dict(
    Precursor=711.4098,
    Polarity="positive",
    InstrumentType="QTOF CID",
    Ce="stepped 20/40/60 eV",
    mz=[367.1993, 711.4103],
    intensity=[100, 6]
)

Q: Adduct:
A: [2M+Na]+
Q: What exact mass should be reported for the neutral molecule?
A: 344.2100
Q: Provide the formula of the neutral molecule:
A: C20H28N2O3
Q: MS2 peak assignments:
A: 367.1993 C20H28N2NaO3+
